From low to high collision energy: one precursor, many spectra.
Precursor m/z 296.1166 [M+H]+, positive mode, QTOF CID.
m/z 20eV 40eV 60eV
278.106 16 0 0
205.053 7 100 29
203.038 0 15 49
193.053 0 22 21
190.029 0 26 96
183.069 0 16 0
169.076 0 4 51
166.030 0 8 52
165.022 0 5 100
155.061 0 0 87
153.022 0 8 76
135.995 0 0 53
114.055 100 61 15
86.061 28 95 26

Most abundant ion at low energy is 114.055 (C5H8NO2+); at high energy it is 165.022 (C8H6ClN2+).
{"fragments": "278.106 C14H17ClN3O+; 205.053 C11H10ClN2+; 203.038 C11H8ClN2+; 193.053 C10H10ClN2+; 183.069 C9H12ClN2+; 169.076 C11H9N2+; 165.022 C8H6ClN2+; 155.061 C10H7N2+", "formula": "C14H18ClN3O2", "smiles": "CC(=O)N(C)CC(=O)Nc1cc(Cl)ccc1NC1CC1", "name": "N-[5-chloro-2-(cyclopropylamino)phenyl]-2-(N-methylacetamido)acetamide"}
